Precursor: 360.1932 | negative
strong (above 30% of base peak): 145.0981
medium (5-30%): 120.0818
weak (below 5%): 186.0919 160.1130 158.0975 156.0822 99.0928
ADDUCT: [M-H]-
CANDIDATE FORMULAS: C11H29ClFN7O3 (+0.1 ppm), C19H27N3O4 (+0.9 ppm), C20H28FN3S (+4.6 ppm), C10H26F3N9S (+5.8 ppm); 36 CHNOPSFCl formulas within 10 ppm
FORMULA: C19H27N3O4
SMILES: Cc1ccc(N2CCC(C(=O)N(CCN(C)C)CC(=O)O)C2=O)cc1C
INSTRUMENT: Bruker timsTOF Pro 2
COLLISION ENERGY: 60 eV
CCS: 213.7
